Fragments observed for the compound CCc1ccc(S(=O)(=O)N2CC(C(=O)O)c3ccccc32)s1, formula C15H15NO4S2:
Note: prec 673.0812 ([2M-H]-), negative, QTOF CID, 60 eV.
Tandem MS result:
111.027 [37] [C6H7S-]
174.989 [31] [C6H7O2S2-]
292.047 [100] [C14H14NO2S2-]
